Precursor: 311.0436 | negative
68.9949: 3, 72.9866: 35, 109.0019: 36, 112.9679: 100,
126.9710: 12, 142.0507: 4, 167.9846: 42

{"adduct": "[M-H]-", "formula": "C9H11F3N4O3S", "rdbe": "5", "smiles": "O=C(Nc1nnc(C(F)(F)F)s1)NC1(CO)CCOC1", "instrument": "Bruker timsTOF Pro 2", "collision_energy": "60 eV", "ccs": "161.8"}
